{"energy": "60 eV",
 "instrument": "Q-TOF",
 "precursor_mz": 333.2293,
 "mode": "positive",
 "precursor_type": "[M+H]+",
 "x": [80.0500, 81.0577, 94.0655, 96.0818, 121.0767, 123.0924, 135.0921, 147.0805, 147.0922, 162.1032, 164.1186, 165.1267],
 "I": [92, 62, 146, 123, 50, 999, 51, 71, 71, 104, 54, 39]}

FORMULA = C18H28N4O2
SMILES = Cc1nn(C)c(C)c1C1OCCC1NCc1ncc(C(C)(C)C)o1
NAME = (2R,3S)-N-[(5-tert-butyl-1,3-oxazol-2-yl)methyl]-2-(1,3,5-trimethyl-1H-pyrazol-4-yl)oxolan-3-amine
